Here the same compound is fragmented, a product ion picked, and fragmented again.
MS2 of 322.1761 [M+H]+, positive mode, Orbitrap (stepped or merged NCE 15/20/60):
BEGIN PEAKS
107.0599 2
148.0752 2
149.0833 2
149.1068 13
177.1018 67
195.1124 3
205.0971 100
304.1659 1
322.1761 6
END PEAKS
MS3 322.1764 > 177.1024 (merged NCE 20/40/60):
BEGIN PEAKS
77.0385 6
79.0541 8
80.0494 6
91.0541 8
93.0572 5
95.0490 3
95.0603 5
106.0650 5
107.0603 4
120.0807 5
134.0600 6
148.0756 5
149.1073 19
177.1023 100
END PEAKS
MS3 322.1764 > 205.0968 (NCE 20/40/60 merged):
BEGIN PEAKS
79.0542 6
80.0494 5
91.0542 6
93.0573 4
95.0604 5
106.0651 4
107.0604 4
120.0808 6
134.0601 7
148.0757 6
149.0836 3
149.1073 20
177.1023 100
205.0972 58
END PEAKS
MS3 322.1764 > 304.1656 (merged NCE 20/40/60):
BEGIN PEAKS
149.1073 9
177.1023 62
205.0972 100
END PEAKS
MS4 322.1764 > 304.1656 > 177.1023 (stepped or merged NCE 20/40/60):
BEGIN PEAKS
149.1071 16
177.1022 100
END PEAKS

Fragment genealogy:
C16H24N3O4+ -(C6H11NO3)-> C10H13N2O+
C16H24N3O4+ -(C5H11NO2)-> C11H13N2O2+
C16H24N3O4+ -(H2O)-> C16H22N3O3+ -(C6H9NO2)-> C10H13N2O+
Question: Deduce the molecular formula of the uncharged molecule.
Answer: C16H23N3O4
Question: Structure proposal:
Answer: CC(C)C(NC(=O)Cn1nc2c(cc1=O)CCCCC2)C(=O)O
